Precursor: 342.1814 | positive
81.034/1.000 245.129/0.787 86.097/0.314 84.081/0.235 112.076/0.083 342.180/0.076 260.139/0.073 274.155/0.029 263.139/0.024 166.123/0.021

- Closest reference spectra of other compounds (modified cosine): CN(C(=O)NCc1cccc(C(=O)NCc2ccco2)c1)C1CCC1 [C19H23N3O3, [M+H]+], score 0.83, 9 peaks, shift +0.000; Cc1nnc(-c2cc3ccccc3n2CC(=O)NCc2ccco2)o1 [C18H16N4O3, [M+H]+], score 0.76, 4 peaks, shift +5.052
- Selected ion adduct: [M+H]+
- Formula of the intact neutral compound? C19H23N3O3
- Which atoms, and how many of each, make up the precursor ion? C19H24N3O3+
- Assigned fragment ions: 260.139 C14H18N3O2+, 245.129 C14H17N2O2+, 112.076 C6H10NO+, 86.097 C5H12N+, 84.081 C5H10N+, 81.034 C5H5O+
- Assigned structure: CC1CCN(C(=O)NCc2cccc(C(=O)NCc3ccco3)c2)C1
- MS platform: Bruker timsTOF Pro 2
- Energy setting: 20 eV
- Collision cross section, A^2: 191.4
